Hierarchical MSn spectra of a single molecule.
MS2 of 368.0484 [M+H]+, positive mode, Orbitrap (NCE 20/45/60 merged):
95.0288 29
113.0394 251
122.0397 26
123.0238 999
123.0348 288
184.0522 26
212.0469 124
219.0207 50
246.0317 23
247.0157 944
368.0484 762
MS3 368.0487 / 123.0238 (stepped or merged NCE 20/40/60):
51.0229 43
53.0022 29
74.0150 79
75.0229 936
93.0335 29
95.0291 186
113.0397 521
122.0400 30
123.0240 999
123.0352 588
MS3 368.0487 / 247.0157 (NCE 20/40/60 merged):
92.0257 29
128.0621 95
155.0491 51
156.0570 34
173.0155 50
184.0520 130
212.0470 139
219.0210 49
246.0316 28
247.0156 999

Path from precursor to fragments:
C20H12ClFNO3+, minus C13H8ClNO2 gives C7H4FO+
Formula	C20H11ClFNO3
Smiles	O=C(Nc1ccc2c(=O)c3cccc(Cl)c3oc2c1)c1cccc(F)c1
